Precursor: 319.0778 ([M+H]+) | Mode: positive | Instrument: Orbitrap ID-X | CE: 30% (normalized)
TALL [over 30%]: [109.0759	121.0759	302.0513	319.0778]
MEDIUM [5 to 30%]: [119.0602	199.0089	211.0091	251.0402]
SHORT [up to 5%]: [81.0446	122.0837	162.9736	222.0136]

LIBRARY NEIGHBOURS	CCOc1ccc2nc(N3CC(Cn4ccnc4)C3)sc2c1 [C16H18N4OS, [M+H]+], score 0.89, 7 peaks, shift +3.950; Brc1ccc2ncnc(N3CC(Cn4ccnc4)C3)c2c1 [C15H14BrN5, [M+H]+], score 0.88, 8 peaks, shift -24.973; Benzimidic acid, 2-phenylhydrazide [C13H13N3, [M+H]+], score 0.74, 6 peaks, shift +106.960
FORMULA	C15H15ClN4S
NEUTRAL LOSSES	H3N (ammonia) to 302.0513
SMILES	c1nccn1CC1CN(c2nc3c(C)ccc(Cl)c3s2)C1
